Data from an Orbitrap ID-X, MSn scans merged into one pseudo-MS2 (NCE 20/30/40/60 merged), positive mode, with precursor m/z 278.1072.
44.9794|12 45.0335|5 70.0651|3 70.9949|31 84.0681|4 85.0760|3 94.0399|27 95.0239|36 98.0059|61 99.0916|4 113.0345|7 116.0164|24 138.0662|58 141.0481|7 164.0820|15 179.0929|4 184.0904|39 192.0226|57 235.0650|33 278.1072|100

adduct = [M+H]+
neutral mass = 277.0997
candidate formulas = C13H21Cl2NO (-0.3 ppm), C12H15N5OS (+0.7 ppm), C8H18ClF2N3O3 (-2.0 ppm), C11H17ClFN3O2 (+2.1 ppm), C10H17FN3O3P (+2.8 ppm); 11 CHNOPSFCl formulas within 5 ppm
formula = C12H15N5OS
fragments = 235.0650 C10H11N4OS+, 184.0904 C8H14N3S+, 164.0820 C8H10N3O+, 141.0481 C6H9N2S+, 138.0662 C6H8N3O+, 98.0059 C4H4NS+, 95.0239 C4H3N2O+, 94.0399 C4H4N3+
groups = amide; tertiary amine; piperazine; pyrazole; thiazole
smiles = O=C(c1ccn[nH]1)N1CCN(Cc2cscn2)CC1
